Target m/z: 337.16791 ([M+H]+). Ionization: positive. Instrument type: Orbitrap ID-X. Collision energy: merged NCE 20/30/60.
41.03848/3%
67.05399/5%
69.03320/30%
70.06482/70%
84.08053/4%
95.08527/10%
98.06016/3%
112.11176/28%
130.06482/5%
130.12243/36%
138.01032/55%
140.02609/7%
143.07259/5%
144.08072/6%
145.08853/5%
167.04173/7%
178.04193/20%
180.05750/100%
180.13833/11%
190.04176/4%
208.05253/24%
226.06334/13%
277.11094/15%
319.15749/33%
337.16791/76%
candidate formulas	C18H25ClN2O2 (+0.5 ppm), C17H25N2O3P (+1.1 ppm), C15H26ClFN2O3 (-2.9 ppm); 22 CHNOPSFCl formulas within 5 ppm
formula	C18H25ClN2O2
precursor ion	C18H26ClN2O2+
smiles	CC(O)CC1CCCN1C(=O)C1CCN(c2ccccc2Cl)C1
